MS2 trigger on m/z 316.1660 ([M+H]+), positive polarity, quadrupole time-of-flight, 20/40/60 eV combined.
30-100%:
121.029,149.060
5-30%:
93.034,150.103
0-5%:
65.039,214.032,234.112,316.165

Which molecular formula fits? C17H21N3O3
Proposed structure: CCOc1ccc(C(=O)NC2CCOC2c2cnn(C)c2)cc1
